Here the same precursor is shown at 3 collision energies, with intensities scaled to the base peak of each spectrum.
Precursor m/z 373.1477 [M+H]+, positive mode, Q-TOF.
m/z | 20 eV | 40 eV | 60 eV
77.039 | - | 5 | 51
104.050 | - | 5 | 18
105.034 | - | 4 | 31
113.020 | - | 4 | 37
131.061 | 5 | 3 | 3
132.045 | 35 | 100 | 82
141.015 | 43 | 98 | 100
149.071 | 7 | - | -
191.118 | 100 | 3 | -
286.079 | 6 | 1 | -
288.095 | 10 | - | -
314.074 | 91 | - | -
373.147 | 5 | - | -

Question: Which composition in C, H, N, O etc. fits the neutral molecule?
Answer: C19H18F2N4O2
Question: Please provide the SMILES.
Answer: CC(C)NC(=O)c1ccccc1NCc1noc(-c2ccc(F)cc2F)n1
Question: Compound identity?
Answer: 2-({[5-(2,4-difluorophenyl)-1,2,4-oxadiazol-3-yl]methyl}amino)-N-(propan-2-yl)benzamide
